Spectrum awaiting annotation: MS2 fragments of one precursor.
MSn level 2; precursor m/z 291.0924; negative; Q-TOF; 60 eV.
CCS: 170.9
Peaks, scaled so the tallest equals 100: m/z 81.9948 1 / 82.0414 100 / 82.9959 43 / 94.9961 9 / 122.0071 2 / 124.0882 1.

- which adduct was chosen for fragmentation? [M-H]-
- Neutral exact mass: 292.0994
- State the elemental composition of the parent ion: C13H15N4O2S-
- Determine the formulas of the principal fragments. 94.9961 C5H3S-; 82.9959 C4H3S-; 82.0414 C3H4N3-
- Fragment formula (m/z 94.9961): C5H3S-
- Which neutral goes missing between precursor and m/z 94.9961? C8H12N4O2
- Proposed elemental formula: C13H16N4O2S
- From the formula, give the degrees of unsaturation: 8
- Anyone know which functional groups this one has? amide; thiophene; pyrazole
- Tentative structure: CC(C)n1nccc1NC(=O)CNC(=O)c1cccs1
